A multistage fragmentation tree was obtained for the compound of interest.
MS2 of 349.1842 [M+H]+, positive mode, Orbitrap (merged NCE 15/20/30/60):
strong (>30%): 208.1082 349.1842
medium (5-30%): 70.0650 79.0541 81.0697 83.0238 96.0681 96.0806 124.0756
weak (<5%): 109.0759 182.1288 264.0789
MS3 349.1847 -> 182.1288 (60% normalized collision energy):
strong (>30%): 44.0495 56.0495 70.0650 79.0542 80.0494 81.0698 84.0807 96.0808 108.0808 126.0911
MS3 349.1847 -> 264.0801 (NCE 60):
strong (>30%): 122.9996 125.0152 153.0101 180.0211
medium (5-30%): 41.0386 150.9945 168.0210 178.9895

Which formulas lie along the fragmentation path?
C15H24F3N4O2+ -(C6H8F3NO)-> C9H16N3O+
Q: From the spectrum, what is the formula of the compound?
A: C15H23F3N4O2
Q: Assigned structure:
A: n1c(C)noc1CC1CCCN(C(=O)NC(C(C)C)C(F)(F)F)C1
